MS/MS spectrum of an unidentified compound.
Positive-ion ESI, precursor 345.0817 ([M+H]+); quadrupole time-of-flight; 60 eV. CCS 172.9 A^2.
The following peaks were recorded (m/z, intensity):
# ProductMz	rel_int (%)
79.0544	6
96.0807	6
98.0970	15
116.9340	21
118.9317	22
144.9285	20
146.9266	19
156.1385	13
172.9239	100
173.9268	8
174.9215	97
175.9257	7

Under [M+H]+, neutral M equals 345.0817 - 1.0073 = 344.0744 Da.
Elemental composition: C14H21BrN2O3, +2.5 ppm, RDBE 5.
Reading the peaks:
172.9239 C5H2BrO2+, loss of C9H20N2O
156.1385 C9H18NO+, loss of C5H4BrNO2
144.9285 C4H2BrO+, loss of C10H20N2O2
116.9340 C3H2Br+, loss of C11H20N2O3
98.0970 C6H12N+, loss of C8H10BrNO3
96.0807 C6H10N+, loss of C8H12BrNO3
79.0544 C6H7+, loss of C8H15BrN2O3
Substructures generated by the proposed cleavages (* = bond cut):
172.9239 *C(=O)c1coc(Br)c1
156.1385 *CC1CCN(CCOC)CC1
144.9285 *c1coc(Br)c1
Conclusion: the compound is COCCN1CCC(CNC(=O)c2coc(Br)c2)CC1, formula C14H21BrN2O3.
